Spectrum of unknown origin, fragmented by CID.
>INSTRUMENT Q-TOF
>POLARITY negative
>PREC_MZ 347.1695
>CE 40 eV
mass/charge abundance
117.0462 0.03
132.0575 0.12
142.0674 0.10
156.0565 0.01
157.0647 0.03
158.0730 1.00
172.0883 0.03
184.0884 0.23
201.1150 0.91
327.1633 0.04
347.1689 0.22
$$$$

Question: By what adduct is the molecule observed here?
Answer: [M-H]-
Question: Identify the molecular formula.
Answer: C18H22F2N4O
Question: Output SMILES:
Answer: O=C(C1CCC(F)(F)CC1)N1CCN(c2nc3ccccc3[nH]2)CC1
